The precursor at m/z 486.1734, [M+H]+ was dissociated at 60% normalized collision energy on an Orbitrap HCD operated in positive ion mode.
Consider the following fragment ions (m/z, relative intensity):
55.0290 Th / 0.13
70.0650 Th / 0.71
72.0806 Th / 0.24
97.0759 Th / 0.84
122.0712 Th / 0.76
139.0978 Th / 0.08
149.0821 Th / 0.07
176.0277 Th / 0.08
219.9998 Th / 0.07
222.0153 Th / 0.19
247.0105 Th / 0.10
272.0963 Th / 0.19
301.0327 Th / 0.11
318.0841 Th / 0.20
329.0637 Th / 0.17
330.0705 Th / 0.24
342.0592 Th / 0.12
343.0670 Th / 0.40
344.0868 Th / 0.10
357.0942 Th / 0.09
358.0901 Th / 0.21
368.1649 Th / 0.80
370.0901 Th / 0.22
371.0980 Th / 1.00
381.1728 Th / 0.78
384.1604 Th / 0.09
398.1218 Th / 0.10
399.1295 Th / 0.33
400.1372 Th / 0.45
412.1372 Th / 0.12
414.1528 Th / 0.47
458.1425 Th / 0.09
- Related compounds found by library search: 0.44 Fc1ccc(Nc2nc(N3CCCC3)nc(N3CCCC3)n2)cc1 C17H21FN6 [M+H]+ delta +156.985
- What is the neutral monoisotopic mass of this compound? 485.1668
- Chemical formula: C22H27N7O2S2
- Is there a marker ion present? 70.0650 = pyrrolinium (proline/pyrrolidine immonium)
- Identify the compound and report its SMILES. CCOC(=O)CSc1nc2ccc(Nc3nc(N4CCCC4)nc(N4CCCC4)n3)cc2s1
